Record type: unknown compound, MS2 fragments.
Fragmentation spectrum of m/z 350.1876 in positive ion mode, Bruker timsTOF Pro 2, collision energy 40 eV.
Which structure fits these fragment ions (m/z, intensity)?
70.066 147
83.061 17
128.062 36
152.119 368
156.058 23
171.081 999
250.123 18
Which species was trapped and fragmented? [M+H]+
Q: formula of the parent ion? C21H24N3O2+
Assign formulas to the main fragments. 171.081 C12H11O+; 152.119 C8H14N3+; 128.062 C10H8+; 70.066 C4H8N+
Calculated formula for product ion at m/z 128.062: C10H8+
What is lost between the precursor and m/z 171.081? C9H13N3O
Motif-indicating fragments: 70.066 = pyrrolinium (proline/pyrrolidine immonium)
Deduce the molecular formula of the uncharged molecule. C21H23N3O2
What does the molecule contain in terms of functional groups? amide, methoxy, benzene ring, pyrrolidine, pyrazole
Elucidated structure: n1(C2CCN(C(=O)Cc3cccc4ccc(OC)cc34)C2)cc(C)cn1
